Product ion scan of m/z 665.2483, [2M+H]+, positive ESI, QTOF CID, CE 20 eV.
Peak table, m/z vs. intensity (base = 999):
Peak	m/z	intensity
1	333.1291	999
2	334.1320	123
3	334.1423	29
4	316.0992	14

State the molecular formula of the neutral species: C14H21FN2O4S.
